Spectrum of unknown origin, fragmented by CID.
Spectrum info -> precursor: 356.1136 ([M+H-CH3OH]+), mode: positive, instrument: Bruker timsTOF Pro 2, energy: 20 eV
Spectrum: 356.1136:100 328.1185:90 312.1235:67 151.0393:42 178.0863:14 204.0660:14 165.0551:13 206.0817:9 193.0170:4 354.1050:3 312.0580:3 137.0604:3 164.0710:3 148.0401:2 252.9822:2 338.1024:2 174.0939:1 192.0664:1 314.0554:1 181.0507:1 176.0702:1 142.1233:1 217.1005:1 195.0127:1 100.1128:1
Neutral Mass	387.1318
Precursor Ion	C19H18NO6+
Fragments	328.1185 C18H18NO5+; 312.1235 C18H18NO4+; 204.0660 C11H10NO3+; 178.0863 C10H12NO2+; 151.0393 C8H7O3+
Neutral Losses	CO (carbon monoxide) to 328.1185, CO2 (carbon dioxide) to 312.1235
Formula	C20H21NO7
Rdbe	11
Groups	ester; amide; methoxy; benzene ring
Smiles	COC(=O)c1ccc(OC)cc1OCC(=O)Nc1ccc2c(c1)OCCCO2
